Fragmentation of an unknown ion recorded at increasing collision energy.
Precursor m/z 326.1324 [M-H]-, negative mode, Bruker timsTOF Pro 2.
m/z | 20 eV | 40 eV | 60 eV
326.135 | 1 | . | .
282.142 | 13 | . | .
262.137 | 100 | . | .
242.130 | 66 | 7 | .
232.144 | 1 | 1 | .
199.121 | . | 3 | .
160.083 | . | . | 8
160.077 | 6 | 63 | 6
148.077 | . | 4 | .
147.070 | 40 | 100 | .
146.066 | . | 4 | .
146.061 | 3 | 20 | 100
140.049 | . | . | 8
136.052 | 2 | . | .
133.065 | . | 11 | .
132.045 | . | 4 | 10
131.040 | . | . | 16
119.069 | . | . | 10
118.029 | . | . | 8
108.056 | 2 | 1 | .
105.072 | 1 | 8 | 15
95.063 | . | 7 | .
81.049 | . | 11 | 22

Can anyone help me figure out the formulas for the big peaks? 282.142 C14H18F2N3O-; 242.130 C14H16N3O-; 146.061 C9H8NO-; 133.065 C9H9O-; 119.069 C6H9F2-. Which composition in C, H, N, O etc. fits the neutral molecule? C15H19F2N3O3. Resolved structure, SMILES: Cn1nccc1C(NC(=O)CC12CCCCC1C2(F)F)C(=O)O.
